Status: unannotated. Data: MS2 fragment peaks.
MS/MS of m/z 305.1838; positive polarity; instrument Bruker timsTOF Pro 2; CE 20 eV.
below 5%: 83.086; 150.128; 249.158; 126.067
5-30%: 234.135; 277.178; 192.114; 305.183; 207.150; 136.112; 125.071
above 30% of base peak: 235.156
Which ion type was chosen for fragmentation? [M+H]+. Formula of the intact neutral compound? C13H20N8O. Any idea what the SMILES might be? Cc1c(C(=O)NCCn2ncnn2)nnn1CC1CCCC1.
